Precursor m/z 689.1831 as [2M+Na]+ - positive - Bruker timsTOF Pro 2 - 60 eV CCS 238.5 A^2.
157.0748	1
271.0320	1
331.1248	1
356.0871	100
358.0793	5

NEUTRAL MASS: 333.0970
FORMULA: C16H19N3OS2
